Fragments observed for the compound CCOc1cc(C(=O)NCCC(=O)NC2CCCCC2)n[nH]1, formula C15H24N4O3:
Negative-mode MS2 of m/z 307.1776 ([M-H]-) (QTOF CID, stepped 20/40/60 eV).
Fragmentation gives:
82.018 6 C3H2N2O-
125.023 26
126.031 11 C4H4N3O2-
154.062 100 C6H8N3O2-
278.138 4 C13H18N4O3-
307.178 45 C15H23N4O3-
